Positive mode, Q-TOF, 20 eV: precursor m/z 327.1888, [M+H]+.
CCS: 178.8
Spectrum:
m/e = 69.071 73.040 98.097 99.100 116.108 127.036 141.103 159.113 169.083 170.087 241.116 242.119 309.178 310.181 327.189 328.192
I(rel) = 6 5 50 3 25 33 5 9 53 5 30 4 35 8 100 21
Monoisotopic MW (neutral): 326.1806. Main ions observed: 309.178 C17H23F2N2O+, 241.116 C12H15F2N2O+, 169.083 C10H11F2+, 159.113 C7H15N2O2+, 127.036 C7H5F2+, 116.108 C6H14NO+, 98.097 C6H12N+, 69.071 C5H9+. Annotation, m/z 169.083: C10H11F2+. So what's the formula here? C17H24F2N2O2. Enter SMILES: CC(C)C(NC(=O)N1CC(C(C)(C)O)C1)c1ccc(F)cc1F.
